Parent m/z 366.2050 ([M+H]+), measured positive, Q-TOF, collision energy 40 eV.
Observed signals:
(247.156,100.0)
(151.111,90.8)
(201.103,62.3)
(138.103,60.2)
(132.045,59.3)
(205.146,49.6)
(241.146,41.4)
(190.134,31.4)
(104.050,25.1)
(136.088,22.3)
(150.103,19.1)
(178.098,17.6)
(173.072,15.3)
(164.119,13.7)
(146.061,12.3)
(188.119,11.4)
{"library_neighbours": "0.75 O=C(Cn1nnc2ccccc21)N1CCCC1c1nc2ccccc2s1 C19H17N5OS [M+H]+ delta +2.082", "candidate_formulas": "C18H36ClNS2 (-0.1 ppm), C18H27F4NO2 (-0.2 ppm), C16H32NO6P (+2.7 ppm), C15H28F5NO3 (-3.3 ppm), C19H23N7O (+3.6 ppm); 38 CHNOPSFCl formulas within 10 ppm", "formula": "C19H23N7O", "precursor_ion": "C19H24N7O+", "fragments": "247.156 C13H19N4O+; 205.146 C11H17N4+; 190.134 C11H16N3+; 188.119 C11H14N3+; 164.119 C9H14N3+; 150.103 C8H12N3+; 138.103 C7H12N3+; 136.088 C7H10N3+", "groups": "amide; benzene ring; pyrrolidine", "smiles": "O=C(Cn1nnc2ccccc21)N1CCCC1c1nnc2n1CCCCC2"}
